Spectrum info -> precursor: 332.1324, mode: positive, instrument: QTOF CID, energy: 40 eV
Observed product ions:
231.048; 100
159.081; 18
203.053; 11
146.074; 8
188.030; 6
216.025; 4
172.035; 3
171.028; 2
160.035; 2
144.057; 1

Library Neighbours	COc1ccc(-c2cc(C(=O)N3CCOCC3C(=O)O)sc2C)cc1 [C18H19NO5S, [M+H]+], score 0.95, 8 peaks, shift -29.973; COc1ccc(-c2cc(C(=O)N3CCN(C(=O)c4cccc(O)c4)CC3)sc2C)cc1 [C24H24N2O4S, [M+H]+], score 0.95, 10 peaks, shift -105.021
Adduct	[M+H]+
Candidate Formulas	C18H21NO3S (+2.7 ppm), C11H21F3N3O3P (-6.5 ppm), C11H22FNO9 (-8.3 ppm); 53 CHNOPSFCl formulas within 10 ppm
Formula	C18H21NO3S
Smiles	COc1ccc(-c2cc(C(=O)NC3CCOCC3)sc2C)cc1
